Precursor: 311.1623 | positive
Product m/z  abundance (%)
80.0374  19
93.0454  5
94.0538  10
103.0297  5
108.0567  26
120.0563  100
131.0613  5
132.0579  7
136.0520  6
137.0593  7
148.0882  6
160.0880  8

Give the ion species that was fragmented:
[M+H]+
Give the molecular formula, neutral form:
C16H18N6O
Which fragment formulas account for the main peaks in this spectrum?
160.0880 C9H10N3+; 148.0882 C8H10N3+; 136.0520 C6H6N3O+; 132.0579 C7H6N3+; 120.0563 C6H6N3+; 108.0567 C5H6N3+; 94.0538 C5H6N2+; 80.0374 C4H4N2+
Which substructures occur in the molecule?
methoxy; nitrile; pyridine; pyrrolidine; pyrimidine
Assigned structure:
COC1CC(CNc2ccc(C#N)nc2)N(c2ccncn2)C1
Which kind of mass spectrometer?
Bruker timsTOF Pro 2
Collision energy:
60 eV
Collision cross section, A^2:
168.3
